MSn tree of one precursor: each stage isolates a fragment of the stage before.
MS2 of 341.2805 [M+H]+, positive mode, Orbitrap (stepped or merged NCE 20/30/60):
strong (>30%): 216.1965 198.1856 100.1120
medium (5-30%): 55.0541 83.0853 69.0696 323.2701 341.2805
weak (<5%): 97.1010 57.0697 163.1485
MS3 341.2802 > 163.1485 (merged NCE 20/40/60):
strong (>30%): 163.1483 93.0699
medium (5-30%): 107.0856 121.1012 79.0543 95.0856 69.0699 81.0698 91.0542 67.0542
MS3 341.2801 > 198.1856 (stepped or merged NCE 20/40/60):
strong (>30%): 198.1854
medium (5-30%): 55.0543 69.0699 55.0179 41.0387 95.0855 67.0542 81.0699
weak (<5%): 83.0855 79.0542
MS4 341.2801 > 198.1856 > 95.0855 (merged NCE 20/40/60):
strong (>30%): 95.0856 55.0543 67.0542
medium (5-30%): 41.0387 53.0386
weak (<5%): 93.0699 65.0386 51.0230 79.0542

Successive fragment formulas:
C19H37N2O3+ -(C7H18N2O3)-> C12H19+
C19H37N2O3+ -(C7H13NO2)-> C12H24NO+ -(C5H13NO)-> C7H11+
Formula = C19H36N2O3
Smiles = O=C(O)CCCCCCCCCCCNC(=O)NC1CCCCC1
Name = CUDA
